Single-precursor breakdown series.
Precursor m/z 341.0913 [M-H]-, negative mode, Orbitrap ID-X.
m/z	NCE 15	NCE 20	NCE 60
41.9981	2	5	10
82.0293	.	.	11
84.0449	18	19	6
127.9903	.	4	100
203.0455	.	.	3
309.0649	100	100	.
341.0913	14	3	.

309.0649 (C14H14ClN2O4-) is most intense at low collision energy but is overtaken by 127.9903 (C5H3ClNO-) at high collision energy.
Peak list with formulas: 309.0649 C14H14ClN2O4-; 127.9903 C5H3ClNO-; 84.0449 C4H6NO-; 82.0293 C4H4NO-; 41.9981 CNO-
Neutral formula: C15H19ClN2O5
Enter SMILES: COC(=O)CCCNC(=O)c1cnc(OC2CCOC2)c(Cl)c1
